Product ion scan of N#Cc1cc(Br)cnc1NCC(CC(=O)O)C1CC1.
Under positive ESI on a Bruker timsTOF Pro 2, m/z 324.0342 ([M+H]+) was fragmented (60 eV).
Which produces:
76.019(172)
103.030(172) <C6H3N2+>
104.037(313) <C6H4N2+>
131.049(148)
155.945(1000) <C5H3BrN+>
180.940(528) <C6H2BrN2+>
182.954(700) <C6H4BrN2+>
209.967(305) <C7H5BrN3+>
